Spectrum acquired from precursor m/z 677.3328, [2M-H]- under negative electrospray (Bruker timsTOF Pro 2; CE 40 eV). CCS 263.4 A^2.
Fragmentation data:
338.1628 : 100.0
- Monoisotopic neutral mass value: 339.1695
- what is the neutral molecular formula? C18H21N5O2
- Assign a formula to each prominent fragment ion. 338.1628 C18H20N5O2-
